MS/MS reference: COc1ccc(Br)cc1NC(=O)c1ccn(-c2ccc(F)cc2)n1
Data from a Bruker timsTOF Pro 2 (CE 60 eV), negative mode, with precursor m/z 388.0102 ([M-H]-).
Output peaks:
Major, >30%: 110.042,161.052 [C9H6FN2-],211.935 [C7H3BrNO2-] | Moderate, 5-30%: 78.920 [Br-],134.040 | Minor, <5%: 120.023
CCS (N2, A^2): 185.8
